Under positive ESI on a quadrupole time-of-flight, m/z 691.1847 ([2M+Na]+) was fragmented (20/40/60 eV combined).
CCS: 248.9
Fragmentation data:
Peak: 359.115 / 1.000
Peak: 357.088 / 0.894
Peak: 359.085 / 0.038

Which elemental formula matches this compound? C16H18N2O4S
MS2 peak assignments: 357.088 C16H18N2NaO4S+
